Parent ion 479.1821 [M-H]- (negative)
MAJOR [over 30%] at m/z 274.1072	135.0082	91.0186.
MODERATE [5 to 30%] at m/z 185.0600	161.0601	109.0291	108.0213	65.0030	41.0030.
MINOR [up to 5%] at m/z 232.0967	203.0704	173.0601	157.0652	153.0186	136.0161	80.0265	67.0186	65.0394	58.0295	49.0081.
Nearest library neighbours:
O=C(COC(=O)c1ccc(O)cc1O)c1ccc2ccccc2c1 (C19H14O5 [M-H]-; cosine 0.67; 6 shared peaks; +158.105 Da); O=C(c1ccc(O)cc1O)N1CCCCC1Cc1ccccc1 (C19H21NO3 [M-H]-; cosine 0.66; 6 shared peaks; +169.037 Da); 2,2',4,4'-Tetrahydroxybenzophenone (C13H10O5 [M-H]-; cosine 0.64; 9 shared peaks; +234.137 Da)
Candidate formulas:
C26H28N2O7 (-0.6 ppm), C20H29N6O6P (+1.6 ppm), C19H25FN8O6 (+2.6 ppm), C22H36Cl2FN2O2P (+3.8 ppm); 149 CHNOPSFCl formulas within 5 ppm
Formula:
C26H28N2O7
Fragmentation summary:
274.1072 C15H16NO4-; 135.0082 C7H3O3-; 91.0186 C6H3O-
Q: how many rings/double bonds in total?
14
What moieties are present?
carboxylic acid; amide; ketone; benzene ring; piperidine
Enter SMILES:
CC(=O)N1CCC2(CC1)CC(=O)c1ccc(OCC(=O)NC(Cc3ccccc3)C(=O)O)cc1O2
Instrument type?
Orbitrap ID-X, MSn scans merged into one pseudo-MS2
Collision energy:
NCE 20/30/40/60 merged
